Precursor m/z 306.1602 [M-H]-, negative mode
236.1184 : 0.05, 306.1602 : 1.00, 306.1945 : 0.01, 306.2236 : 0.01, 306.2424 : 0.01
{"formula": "C19H21N3O", "fragments": "236.1184 C15H14N3-", "smiles": "CCCC(=O)Nc1cc(-c2nc3ccc(C)cc3[nH]2)ccc1C", "name": "N-[2-METHYL-5-(6-METHYL-1H-1,3-BENZODIAZOL-2-YL)PHENYL]BUTANAMIDE", "instrument": "Orbitrap ID-X", "collision_energy": "20% (normalized)"}
